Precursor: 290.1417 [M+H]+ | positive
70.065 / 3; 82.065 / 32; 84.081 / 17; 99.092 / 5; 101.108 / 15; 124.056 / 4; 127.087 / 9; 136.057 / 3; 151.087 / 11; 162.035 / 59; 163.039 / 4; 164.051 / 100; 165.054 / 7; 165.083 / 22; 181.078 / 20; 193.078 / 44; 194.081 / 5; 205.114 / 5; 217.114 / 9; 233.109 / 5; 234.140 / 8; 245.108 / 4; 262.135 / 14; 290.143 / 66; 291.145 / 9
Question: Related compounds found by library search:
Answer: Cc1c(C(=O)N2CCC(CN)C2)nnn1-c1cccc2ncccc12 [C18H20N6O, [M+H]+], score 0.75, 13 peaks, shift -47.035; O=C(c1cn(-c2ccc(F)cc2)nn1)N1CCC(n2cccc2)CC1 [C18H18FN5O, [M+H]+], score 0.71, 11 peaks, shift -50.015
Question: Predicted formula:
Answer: C14H16FN5O
Question: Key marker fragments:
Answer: 70.065 = pyrrolinium (proline/pyrrolidine immonium)
Question: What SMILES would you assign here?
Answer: c1(-n2cc(C(=O)N3CCC(CN)C3)nn2)ccc(F)cc1
Question: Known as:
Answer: 1-{1-[1-(4-fluorophenyl)-1H-1,2,3-triazole-4-carbonyl]pyrrolidin-3-yl}methanamine
Question: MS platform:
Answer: Bruker timsTOF Pro 2
Question: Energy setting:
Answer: 20 eV
Question: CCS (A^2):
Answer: 172.6
